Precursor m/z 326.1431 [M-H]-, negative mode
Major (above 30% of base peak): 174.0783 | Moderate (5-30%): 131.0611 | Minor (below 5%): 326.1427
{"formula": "C17H18FN5O", "precursor_ion": "C17H17FN5O-", "fragments": "174.0783 C8H8N5-", "rdbe": "11", "groups": "methoxy; benzene ring; aryl fluoride", "name": "N-[2-(4-fluorophenyl)-2-methoxyethyl]-1-(4-methylphenyl)-1H-1,2,3,4-tetrazol-5-amine", "smiles": "COC(CNc1nnnn1-c1ccc(C)cc1)c1ccc(F)cc1", "instrument": "Bruker timsTOF Pro 2", "collision_energy": "20 eV", "ccs": "179.7"}
